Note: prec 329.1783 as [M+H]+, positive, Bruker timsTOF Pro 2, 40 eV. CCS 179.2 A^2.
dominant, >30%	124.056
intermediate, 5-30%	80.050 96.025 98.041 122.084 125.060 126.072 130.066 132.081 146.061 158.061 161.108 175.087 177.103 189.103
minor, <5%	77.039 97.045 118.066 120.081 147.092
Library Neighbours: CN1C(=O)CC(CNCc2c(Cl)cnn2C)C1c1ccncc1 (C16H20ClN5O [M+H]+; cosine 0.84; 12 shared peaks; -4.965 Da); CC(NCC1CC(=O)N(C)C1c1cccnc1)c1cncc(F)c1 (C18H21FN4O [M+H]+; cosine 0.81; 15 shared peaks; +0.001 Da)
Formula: C18H21FN4O
Fragments: 189.103 C11H13N2O+; 146.061 C9H8NO+; 124.056 C7H7FN+
Smiles: CC(NCC1CC(=O)N(C)C1c1ccncc1)c1cncc(F)c1
